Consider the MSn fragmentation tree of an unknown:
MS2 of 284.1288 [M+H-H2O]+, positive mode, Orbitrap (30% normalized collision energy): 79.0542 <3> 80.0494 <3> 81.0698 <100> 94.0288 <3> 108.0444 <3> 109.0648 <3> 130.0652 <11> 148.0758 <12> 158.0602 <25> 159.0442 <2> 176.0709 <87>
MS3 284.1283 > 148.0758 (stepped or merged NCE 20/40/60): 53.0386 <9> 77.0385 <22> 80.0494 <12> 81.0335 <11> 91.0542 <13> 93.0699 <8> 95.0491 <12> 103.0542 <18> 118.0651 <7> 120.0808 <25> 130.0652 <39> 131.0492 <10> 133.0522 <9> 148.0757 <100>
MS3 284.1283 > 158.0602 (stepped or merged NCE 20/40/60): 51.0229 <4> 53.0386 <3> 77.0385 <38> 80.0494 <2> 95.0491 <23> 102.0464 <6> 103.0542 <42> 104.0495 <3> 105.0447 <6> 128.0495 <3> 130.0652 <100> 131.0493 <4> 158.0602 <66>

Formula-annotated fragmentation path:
C17H18NO3+ -(C8H8O2)-> C9H10NO+
C17H18NO3+ -(C7H10O2)-> C10H8NO+
Formula	C17H19NO4
Smiles	O=C(NCC(O)c1ccc(-c2ccco2)o1)C1CC=CCC1
